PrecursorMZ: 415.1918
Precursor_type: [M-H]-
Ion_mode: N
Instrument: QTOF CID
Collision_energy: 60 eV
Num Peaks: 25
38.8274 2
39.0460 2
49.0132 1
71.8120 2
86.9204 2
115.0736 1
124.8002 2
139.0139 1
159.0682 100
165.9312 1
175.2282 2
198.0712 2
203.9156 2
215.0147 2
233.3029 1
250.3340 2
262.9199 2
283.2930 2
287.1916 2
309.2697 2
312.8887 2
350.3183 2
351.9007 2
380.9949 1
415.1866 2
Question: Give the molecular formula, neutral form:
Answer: C20H28N6O2S
Question: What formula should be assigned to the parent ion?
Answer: C20H27N6O2S-
Question: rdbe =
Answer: 10
Question: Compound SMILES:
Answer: CC(C)CNS(=O)(=O)c1ccc(CNc2ccc3nnc(C(C)(C)C)n3n2)cc1
Question: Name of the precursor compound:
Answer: 4-[({3-tert-butyl-[1,2,4]triazolo[4,3-b]pyridazin-6-yl}amino)methyl]-N-(2-methylpropyl)benzene-1-sulfonamide
